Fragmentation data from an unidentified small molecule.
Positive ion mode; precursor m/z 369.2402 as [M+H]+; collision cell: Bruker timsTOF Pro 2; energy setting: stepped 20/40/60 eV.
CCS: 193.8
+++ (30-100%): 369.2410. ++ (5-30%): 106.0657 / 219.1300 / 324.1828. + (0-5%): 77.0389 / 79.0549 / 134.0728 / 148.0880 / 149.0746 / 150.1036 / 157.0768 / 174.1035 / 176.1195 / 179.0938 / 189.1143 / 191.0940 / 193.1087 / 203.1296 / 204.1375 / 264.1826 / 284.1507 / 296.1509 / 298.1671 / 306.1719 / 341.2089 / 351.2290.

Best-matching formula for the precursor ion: C20H29N6O+
Exercise: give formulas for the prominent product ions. 341.2089 C18H25N6O+, 324.1828 C18H22N5O+, 298.1671 C16H20N5O+, 174.1035 C10H12N3+, 106.0657 C7H8N+
Fragment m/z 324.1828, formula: C18H22N5O+
Proposed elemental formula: C20H28N6O
Hydrogen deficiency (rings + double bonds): 10
SMILES: Cc1ccncc1CNC(=O)c1nc(C)c(C)c(N2CCC(N(C)C)C2)n1
